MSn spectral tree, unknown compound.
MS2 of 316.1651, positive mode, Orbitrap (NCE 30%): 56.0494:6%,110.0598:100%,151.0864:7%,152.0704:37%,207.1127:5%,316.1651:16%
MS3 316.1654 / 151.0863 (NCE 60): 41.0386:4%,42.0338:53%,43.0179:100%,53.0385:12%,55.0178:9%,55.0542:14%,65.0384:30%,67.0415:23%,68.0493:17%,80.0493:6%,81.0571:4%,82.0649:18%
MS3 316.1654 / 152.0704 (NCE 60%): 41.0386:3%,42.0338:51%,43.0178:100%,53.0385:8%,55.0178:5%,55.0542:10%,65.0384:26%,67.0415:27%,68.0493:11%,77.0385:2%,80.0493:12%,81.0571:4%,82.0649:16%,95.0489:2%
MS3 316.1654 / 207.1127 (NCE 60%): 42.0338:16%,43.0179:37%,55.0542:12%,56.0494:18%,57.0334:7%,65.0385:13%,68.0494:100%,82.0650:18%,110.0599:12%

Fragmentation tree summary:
C17H22N3O3+, minus C9H11NO2 gives C8H11N2O+
C17H22N3O3+, minus C9H12N2O gives C8H10NO2+
C17H22N3O3+, minus C6H7NO gives C11H15N2O2+
{"adduct": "[M+H]+", "formula": "C17H21N3O3", "smiles": "Cc1cc(OC2CN(C(=O)CCc3c(C)noc3C)C2)ccn1"}
